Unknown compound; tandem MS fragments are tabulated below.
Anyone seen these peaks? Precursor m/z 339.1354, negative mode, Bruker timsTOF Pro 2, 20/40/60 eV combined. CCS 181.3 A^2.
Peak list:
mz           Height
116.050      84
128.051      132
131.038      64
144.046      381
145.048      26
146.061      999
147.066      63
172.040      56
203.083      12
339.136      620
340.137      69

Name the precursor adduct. [M-H]-. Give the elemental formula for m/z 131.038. C8H5NO-. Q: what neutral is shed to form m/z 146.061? C10H11NO3. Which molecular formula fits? C19H20N2O4. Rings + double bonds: 11. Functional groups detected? amide; lactam; methoxy; benzene ring. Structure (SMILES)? COc1ccc(CNC(=O)C2CC(=O)Nc3ccccc32)c(OC)c1.
